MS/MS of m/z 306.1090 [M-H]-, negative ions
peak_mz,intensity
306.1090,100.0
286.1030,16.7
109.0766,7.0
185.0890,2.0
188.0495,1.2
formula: C12H19F2N3O2S
groups: sulfonamide; pyrazole
smiles: CC(C)n1cc(S(=O)(=O)NC2CCC(F)(F)CC2)cn1
name: N-(4,4-difluorocyclohexyl)-1-(propan-2-yl)-1H-pyrazole-4-sulfonamide
instrument: Orbitrap ID-X
collision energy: 20% (normalized)
